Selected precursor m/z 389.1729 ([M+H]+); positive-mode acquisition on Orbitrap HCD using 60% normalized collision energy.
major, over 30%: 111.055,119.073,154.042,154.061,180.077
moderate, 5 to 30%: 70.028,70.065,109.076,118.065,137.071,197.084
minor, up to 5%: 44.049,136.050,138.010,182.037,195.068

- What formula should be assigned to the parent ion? C20H26ClN4O2+
- Peak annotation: 180.077 C8H10N3O2+, 154.061 C6H8N3O2+, 154.042 C8H9ClN+, 119.073 C8H9N+, 111.055 C5H7N2O+
- Which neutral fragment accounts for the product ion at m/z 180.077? C12H16ClN
- Empirical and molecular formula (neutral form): C20H25ClN4O2
- What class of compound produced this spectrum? Diazinanes / Piperazines
- What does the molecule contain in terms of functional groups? aniline nitrogen, benzene ring, piperazine, pyrimidine, aryl chloride
- Please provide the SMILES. O=c1cc(N2CCN(c3cccc(Cl)c3)CC2)[nH]c(=O)n1C1CCCCC1
